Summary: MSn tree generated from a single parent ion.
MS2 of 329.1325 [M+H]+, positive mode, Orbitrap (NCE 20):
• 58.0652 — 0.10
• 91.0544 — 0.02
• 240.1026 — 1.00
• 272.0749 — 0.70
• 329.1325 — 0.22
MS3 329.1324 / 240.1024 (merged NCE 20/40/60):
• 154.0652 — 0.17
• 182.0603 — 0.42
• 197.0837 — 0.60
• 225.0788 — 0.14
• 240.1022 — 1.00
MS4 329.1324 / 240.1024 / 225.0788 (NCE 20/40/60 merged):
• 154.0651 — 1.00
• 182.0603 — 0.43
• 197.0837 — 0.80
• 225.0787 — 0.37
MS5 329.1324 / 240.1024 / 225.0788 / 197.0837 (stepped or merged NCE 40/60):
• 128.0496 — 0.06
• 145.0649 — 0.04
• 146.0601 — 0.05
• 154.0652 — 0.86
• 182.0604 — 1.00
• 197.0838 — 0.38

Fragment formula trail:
C18H21N2O2S+, minus C3H7NS gives C15H14NO2+, minus CH3 gives C14H11NO2+, minus CO gives C13H11NO+
FORMULA	C18H20N2O2S
SMILES	COc1ccc2nc3ccc(OC)cc3c(SCCCN)c2c1
